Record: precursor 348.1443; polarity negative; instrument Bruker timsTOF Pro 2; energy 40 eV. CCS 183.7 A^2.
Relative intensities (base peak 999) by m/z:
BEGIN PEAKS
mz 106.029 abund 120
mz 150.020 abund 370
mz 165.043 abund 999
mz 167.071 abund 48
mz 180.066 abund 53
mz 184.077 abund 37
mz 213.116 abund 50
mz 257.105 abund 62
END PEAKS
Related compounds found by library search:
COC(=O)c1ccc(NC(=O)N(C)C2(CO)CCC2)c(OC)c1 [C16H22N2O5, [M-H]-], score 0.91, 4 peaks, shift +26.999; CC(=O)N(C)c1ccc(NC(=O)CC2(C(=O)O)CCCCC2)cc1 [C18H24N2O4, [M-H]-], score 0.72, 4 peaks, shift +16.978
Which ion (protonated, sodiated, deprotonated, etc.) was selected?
[M-H]-
Neutral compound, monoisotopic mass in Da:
349.1525
Which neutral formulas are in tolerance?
C14H27F4NS2 (-1.5 ppm), C9H22F3N7O2S (+2.3 ppm), C18H23NO6 (-2.8 ppm), C12H24F4N3O2P (-7.6 ppm), C13H24ClF4N3O (-8.1 ppm); 55 CHNOPSFCl formulas within 10 ppm
Formula:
C18H23NO6
Main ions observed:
180.066 C9H10NO3-; 167.071 C9H11O3-; 165.043 C8H7NO3-
What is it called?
1-({[4-methoxy-2-(methoxycarbonyl)phenyl]carbamoyl}methyl)cyclohexane-1-carboxylic acid
SMILES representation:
COC(=O)c1cc(OC)ccc1NC(=O)CC1(C(=O)O)CCCCC1
